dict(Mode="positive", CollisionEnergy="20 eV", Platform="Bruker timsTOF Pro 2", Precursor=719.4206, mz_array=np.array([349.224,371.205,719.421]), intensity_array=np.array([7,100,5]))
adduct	[2M+Na]+
formula	C18H28N4O3
